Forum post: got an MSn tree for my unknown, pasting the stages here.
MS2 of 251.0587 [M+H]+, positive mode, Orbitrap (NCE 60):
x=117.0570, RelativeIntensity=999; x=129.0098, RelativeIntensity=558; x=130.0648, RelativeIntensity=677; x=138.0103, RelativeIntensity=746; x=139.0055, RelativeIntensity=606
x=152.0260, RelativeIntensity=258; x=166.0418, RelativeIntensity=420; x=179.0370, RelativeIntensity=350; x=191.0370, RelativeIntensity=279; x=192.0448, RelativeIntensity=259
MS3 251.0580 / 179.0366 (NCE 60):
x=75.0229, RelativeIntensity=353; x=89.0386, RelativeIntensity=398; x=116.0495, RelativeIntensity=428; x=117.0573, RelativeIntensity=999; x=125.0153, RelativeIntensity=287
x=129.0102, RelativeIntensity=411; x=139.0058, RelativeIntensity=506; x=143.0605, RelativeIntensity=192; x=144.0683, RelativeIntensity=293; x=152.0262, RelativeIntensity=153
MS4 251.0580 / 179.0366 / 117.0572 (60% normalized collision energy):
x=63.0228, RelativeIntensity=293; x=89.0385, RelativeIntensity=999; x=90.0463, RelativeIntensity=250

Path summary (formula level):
C12H12ClN2O2+, minus C3H4O2 gives C9H8ClN2+
Formula	C12H11ClN2O2
Smiles	CCc1c(C(=O)O)cnn1-c1ccc(Cl)cc1
